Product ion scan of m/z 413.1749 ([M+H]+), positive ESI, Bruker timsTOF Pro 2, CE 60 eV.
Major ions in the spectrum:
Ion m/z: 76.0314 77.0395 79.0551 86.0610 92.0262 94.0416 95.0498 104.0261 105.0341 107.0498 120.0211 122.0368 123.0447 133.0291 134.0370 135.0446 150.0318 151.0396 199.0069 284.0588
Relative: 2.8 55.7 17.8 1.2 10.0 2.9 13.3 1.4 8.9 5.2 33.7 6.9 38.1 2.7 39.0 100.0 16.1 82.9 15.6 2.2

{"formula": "C19H28N2O6S", "smiles": "CCC1CN(C(=O)c2cc(S(=O)(=O)N3CCOCC3)ccc2OC)CCCO1", "name": "2-ethyl-4-[2-methoxy-5-(morpholine-4-sulfonyl)benzoyl]-1,4-oxazepane"}
